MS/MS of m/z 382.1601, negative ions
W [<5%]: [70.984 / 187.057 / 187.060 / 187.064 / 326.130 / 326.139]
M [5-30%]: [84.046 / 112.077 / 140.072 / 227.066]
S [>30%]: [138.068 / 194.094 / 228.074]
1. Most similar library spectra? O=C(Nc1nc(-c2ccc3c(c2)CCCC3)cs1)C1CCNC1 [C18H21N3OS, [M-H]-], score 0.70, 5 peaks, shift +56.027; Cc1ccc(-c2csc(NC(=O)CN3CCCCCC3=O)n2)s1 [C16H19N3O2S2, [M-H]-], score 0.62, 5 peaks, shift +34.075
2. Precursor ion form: [M-H]-
3. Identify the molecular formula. C21H25N3O2S
4. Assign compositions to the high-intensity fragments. 228.074 C13H12N2S-; 227.066 C13H11N2S-; 140.072 C7H10NO2-; 112.077 C6H10NO-; 84.046 C4H6NO-
5. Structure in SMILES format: CCC(=O)N1CCC(C(=O)Nc2nc(-c3ccc4c(c3)CCCC4)cs2)C1
6. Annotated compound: 1-propanoyl-N-[4-(5,6,7,8-tetrahydronaphthalen-2-yl)-1,3-thiazol-2-yl]pyrrolidine-3-carboxamide
7. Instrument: Bruker timsTOF Pro 2
8. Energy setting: 60 eV
9. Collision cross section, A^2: 209.7
